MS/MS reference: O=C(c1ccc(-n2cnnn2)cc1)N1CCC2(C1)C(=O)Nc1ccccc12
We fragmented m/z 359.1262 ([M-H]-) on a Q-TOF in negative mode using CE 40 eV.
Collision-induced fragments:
{"MZ": [116.0374, 117.0449, 142.0405, 144.0453, 158.0608, 160.0505, 187.0874], "rel_int": [39, 12, 10, 53, 63, 9, 100], "ann": ["", "", "", "C9H6NO-", "C10H8NO-", "", "C11H11N2O-"]}
CCS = 190.3
